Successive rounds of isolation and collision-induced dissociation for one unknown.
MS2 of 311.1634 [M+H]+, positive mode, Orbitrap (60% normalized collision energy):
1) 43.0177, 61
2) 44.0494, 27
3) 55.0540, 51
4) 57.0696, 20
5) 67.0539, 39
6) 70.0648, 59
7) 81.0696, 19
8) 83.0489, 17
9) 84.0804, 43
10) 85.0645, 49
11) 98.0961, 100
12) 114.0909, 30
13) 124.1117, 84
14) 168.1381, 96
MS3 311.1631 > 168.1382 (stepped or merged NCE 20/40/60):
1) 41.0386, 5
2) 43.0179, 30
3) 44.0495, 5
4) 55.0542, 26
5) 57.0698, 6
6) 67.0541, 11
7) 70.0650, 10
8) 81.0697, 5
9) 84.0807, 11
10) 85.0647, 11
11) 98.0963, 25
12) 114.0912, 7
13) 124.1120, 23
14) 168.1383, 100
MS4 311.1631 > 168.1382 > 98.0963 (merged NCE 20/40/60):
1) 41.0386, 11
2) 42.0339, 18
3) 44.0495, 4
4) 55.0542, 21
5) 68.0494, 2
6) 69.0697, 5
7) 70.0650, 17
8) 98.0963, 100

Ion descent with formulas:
C15H24ClN4O+ -(C5H6ClN3)-> C10H18NO+ -(C4H6O)-> C6H12N+
Q: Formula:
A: C15H23ClN4O
Q: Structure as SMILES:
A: C1CCC(CN2CCC(N(C)c3ncc(Cl)cn3)CC2)O1
Q: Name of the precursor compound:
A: 5-chloro-N-methyl-N-{1-[(oxolan-2-yl)methyl]piperidin-4-yl}pyrimidin-2-amine
